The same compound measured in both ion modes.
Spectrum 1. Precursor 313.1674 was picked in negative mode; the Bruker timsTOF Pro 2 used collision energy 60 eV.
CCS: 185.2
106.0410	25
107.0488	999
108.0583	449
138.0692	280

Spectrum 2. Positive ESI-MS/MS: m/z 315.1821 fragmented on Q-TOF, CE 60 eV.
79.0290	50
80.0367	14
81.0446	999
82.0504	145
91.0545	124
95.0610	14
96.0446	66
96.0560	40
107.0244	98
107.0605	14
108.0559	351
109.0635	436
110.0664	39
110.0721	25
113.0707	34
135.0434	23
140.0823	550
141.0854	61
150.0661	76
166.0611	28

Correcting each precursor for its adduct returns 314.1747 from 313.1674 as [M-H]-, 314.1748 from 315.1821 as [M+H]+.
Elemental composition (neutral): C17H22N4O2
Major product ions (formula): from the [M+H]+ precursor, 140.0823 C6H10N3O+; 108.0559 C5H6N3+; 107.0244 C5H3N2O+; 91.0545 C7H7+; 81.0446 C4H5N2+
Translate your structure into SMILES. COCc1cc(NC(=O)NC(C)CCc2ccccc2)ncn1
Assigned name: 3-[6-(methoxymethyl)pyrimidin-4-yl]-1-(4-phenylbutan-2-yl)urea
